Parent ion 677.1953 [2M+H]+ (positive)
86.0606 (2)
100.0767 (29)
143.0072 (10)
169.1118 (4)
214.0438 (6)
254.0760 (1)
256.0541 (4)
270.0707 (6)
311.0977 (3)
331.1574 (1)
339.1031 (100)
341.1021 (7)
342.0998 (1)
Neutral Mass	338.0946
Formula	C15H16ClFN4O2
Diagnostic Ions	100.0767 = methylene-morpholinium
Smiles	O=C(Cc1c(F)cccc1Cl)N1CCOC(Cn2ccnn2)C1
Instrument	Bruker timsTOF Pro 2
Collision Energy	20/40/60 eV combined
Ccs	236.9
